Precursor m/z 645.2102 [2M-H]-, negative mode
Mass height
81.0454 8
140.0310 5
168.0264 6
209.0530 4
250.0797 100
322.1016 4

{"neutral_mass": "323.1081", "formula": "C15H15F2N3O3", "fragments": "250.0797 C12H10F2N3O-, 168.0264 C8H4F2NO-, 81.0454 C4H5N2-", "smiles": "Cn1cc(C(=O)N(CCC(=O)O)Cc2ccc(F)c(F)c2)cn1", "instrument": "Bruker timsTOF Pro 2", "collision_energy": "60 eV", "ccs": "244.9"}
